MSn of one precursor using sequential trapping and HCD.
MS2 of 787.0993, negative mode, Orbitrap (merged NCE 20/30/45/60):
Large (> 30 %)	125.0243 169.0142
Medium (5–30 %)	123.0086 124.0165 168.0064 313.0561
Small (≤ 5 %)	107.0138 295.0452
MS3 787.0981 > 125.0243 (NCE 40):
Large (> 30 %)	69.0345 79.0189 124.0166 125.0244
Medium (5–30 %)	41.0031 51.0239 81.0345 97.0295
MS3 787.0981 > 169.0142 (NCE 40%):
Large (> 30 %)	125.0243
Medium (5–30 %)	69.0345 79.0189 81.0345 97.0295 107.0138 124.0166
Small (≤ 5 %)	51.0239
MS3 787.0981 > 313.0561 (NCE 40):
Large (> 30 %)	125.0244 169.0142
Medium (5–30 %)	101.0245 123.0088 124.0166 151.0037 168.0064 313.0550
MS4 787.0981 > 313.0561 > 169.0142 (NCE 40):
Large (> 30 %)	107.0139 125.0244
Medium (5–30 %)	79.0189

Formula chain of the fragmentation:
C34H27O22- -(C28H22O19)-> C6H5O3-
C34H27O22- -(C27H22O17)-> C7H5O5-
{"adduct": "[M-H]-", "formula": "C34H28O22", "smiles": "O=C(OCC1OC(OC(=O)c2cc(O)c(O)c(O)c2)C(O)C(OC(=O)c2cc(O)c(O)c(O)c2)C1OC(=O)c1cc(O)c(O)c(O)c1)c1cc(O)c(O)c(O)c1", "name": "1,3,4,6-Tetragalloylglucose"}
